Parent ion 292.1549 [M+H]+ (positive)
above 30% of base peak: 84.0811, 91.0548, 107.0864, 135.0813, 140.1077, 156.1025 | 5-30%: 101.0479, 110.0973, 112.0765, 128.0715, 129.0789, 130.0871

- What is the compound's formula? C16H21NO4
- The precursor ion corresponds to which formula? C16H22NO4+
- Exercise: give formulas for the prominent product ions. 156.1025 C8H14NO2+, 140.1077 C8H14NO+, 135.0813 C9H11O+, 129.0789 C6H11NO2+, 107.0864 C8H11+, 101.0479 C4H7NO2+, 91.0548 C7H7+, 84.0811 C5H10N+
- Best-matching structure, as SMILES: Cc1cccc(OC(C)C(=O)N2CCC(C)(C(=O)O)C2)c1
- Which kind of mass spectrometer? Bruker timsTOF Pro 2
- Energy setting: 40 eV
- CCS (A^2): 169.6
